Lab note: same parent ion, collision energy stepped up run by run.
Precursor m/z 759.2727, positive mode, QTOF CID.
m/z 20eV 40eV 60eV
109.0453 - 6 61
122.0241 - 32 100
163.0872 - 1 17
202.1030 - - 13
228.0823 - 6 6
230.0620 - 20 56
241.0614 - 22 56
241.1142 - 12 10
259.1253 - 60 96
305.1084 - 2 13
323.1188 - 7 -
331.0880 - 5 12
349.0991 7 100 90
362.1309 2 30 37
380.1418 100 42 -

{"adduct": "[2M+H]+", "fragments": "331.0880 C20H12FN2O2+; 305.1084 C19H14FN2O+; 122.0241 C6H4NO2+; 109.0453 C7H6F+", "formula": "C21H18FN3O3", "name": "2-[(2-fluorophenyl)methoxy]-N-[3-(methylcarbamoyl)phenyl]pyridine-3-carboxamide", "smiles": "CNC(=O)c1cccc(NC(=O)c2cccnc2OCc2ccccc2F)c1"}
